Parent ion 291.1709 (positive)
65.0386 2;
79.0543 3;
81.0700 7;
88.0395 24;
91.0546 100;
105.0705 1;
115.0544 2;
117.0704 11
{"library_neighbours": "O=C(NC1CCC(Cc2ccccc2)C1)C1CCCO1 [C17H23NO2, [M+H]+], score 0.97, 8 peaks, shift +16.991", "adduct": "[M+H]+", "candidate_formulas": "C9H22N8OS (-0.4 ppm), C16H22N2O3 (+2.0 ppm), C14H24F2N2S (+2.7 ppm), C9H19FN8O2 (+7.3 ppm); 14 CHNOPSFCl formulas within 10 ppm", "formula": "C16H22N2O3", "fragments": "117.0704 C9H9+, 91.0546 C7H7+, 88.0395 C3H6NO2+, 81.0700 C6H9+", "diagnostic_ions": "91.0546 = benzyl/tropylium", "groups": "amide, methoxy, carbamate, benzene ring", "smiles": "COC(=O)NCC(=O)NCC1(Cc2ccccc2)CCC1", "instrument": "Bruker timsTOF Pro 2", "collision_energy": "40 eV", "ccs": "165.7"}
